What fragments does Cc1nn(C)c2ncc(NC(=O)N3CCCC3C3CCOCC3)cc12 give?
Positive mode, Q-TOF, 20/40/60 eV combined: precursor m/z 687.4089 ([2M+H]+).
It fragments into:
s over 30% | 189.0782 [C9H9N4O+],344.2087 [C18H26N5O2+]
m 5 to 30% | 156.1392 [C9H18NO+],182.1184 [C10H16NO2+]
